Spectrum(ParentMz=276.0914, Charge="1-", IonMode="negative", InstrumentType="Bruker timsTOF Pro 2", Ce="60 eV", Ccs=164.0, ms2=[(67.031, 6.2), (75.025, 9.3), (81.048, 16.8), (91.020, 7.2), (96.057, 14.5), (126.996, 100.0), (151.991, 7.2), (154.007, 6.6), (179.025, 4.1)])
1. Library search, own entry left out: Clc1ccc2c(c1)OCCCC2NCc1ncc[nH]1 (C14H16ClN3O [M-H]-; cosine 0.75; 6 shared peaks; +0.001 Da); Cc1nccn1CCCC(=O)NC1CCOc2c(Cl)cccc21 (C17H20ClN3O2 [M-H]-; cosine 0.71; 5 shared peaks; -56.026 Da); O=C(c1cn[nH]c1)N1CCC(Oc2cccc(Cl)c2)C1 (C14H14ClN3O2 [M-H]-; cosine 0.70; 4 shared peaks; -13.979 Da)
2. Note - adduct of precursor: [M-H]-
3. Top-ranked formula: C14H16ClN3O
4. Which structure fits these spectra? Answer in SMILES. Clc1cccc2c1OCCCC2NCc1ncc[nH]1
